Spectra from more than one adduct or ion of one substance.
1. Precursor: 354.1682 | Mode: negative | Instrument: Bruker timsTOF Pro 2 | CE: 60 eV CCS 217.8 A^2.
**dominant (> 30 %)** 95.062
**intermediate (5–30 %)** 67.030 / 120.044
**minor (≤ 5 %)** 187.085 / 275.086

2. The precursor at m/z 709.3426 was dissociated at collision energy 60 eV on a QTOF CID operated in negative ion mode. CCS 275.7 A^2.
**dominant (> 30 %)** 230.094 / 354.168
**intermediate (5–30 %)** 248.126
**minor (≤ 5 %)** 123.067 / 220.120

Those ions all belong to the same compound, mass 355.1755 from 354.1682 as [M-H]-; 355.1749 from 709.3426 as [2M-H]-.
- Which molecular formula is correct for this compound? C17H21N7O2
- Formula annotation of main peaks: from the [2M-H]- precursor, 354.168 C17H20N7O2-, 248.126 C10H14N7O-, 230.094 C12H12N3O2-
- Exam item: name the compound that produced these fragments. 1-[(4-methoxyphenyl)methyl]-N-[1-(1H-1,2,3,4-tetrazol-5-yl)butyl]-1H-pyrazole-4-carboxamide
- Best-matching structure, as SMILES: CCCC(NC(=O)c1cnn(Cc2ccc(OC)cc2)c1)c1nnn[nH]1
